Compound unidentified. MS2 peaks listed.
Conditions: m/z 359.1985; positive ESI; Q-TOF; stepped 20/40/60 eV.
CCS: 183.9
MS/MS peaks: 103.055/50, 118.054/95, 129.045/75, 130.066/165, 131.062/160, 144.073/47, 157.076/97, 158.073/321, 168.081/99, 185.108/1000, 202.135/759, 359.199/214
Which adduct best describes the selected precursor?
[M+H]+
Formula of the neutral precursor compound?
C21H22N6
Which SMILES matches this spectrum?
N#Cc1ccccc1N1CCCC(NCc2c[nH]nc2-c2cccnc2)C1
What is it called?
2-[3-({[3-(pyridin-3-yl)-1H-pyrazol-4-yl]methyl}amino)piperidin-1-yl]benzonitrile
